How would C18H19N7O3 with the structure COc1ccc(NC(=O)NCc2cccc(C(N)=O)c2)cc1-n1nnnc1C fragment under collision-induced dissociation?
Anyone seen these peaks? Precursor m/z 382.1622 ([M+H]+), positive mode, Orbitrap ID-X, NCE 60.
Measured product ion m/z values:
STRONG at m/z 147.0786, 163.0736, 189.0529.
MEDIUM at m/z 134.0596, 94.0647, 161.0579, 123.0674, 162.0658, 95.0487, 108.0439, 146.0709, 106.0647.
